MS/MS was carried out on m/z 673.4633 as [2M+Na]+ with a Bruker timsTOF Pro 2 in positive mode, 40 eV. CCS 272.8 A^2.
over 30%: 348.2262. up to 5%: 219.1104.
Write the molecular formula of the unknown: C17H31N3O3. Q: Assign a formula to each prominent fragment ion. 348.2262 C17H31N3NaO3+. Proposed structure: C1(C)CN(C(=O)NCCNC(=O)CC2CCCC2)CC(CC)O1. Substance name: 2-cyclopentyl-N-{2-[(2-ethyl-6-methylmorpholine-4-carbonyl)amino]ethyl}acetamide.
